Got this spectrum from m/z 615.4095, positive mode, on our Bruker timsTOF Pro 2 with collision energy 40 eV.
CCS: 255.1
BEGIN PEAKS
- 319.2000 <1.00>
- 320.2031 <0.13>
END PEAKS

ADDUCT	[2M+Na]+
FORMULA	C16H28N2O3
RDBE	4
